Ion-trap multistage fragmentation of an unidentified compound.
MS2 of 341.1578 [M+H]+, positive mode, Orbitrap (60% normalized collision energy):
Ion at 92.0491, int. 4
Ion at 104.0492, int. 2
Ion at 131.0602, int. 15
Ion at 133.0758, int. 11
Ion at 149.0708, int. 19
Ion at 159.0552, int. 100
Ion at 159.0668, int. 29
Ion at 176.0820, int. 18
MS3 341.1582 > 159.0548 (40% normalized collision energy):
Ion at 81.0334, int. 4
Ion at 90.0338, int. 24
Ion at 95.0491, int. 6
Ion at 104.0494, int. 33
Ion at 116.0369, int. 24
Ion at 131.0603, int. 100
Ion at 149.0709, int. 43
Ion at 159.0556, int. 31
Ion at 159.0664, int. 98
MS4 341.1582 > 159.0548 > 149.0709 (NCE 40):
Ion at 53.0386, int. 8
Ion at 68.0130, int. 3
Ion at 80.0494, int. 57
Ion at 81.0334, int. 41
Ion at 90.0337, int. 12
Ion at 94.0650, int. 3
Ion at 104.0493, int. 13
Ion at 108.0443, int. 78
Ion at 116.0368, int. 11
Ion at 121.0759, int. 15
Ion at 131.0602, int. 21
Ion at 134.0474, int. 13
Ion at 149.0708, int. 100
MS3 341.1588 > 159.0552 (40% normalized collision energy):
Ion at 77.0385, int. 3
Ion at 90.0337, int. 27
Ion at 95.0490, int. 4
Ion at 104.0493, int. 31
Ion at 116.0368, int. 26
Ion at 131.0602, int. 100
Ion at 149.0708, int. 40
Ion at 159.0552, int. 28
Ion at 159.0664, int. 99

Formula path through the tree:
C16H20F3N4O+ -(C7H13F3N2)-> C9H7N2O+
C16H20F3N4O+ -(C7H13F3N2)-> C9H7N2O+
Molecular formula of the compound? C16H19F3N4O
Putative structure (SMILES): Cn1cnc2cc(C(=O)NC3CCN(CC(F)(F)F)CC3)ccc21
